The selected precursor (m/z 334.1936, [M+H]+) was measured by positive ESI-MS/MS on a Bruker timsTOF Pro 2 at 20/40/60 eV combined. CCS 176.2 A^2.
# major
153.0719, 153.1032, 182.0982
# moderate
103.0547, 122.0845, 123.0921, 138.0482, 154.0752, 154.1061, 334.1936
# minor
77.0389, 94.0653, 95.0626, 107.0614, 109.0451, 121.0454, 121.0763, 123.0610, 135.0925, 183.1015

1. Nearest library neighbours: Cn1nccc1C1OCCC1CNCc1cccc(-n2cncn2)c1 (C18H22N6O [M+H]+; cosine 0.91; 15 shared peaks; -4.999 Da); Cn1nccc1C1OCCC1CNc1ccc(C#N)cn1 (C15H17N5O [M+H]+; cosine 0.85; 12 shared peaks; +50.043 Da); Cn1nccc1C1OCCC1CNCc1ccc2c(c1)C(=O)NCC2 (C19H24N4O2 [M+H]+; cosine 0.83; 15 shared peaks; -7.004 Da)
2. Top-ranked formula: C18H24FN3O2
3. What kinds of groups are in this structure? methoxy, secondary amine, benzene ring, pyrazole, aryl fluoride
4. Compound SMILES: COc1ccc(CCNCC2CCOC2c2ccnn2C)cc1F
